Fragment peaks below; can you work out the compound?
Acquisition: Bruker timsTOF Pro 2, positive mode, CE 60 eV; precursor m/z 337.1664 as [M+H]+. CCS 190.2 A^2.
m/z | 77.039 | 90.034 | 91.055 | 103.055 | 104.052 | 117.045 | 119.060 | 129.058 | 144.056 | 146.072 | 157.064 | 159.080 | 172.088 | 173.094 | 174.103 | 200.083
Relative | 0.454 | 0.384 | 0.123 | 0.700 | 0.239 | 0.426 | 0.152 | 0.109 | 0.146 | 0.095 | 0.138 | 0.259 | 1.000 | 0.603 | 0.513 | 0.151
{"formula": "C19H20N4O2", "smiles": "O=C(NC(CO)c1ccccc1)c1ccc(-c2n[nH]c(CC)n2)cc1"}
